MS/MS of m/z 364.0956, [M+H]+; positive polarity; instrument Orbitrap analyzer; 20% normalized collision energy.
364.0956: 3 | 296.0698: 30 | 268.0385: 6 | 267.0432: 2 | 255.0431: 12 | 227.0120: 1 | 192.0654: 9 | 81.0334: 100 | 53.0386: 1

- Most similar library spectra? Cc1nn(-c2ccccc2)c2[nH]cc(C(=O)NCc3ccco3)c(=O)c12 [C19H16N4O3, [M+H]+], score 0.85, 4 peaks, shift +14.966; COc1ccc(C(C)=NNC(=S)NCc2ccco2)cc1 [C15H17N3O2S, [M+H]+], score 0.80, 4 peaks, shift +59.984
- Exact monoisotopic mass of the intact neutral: 363.0889
- Formula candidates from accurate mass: C10H15F5N5O2P (-0.1 ppm), C16H17N3O5S (-1.6 ppm), C9H20ClFN5O5P (+2.4 ppm), C22H12F3NO (+3.4 ppm), C15H20F2NO3PS (+3.8 ppm); 53 CHNOPSFCl formulas within 5 ppm
- What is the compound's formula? C16H17N3O5S
- Annotated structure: CCOC(=O)c1csc(NC(=O)C2CC(=O)N(Cc3ccco3)C2)n1
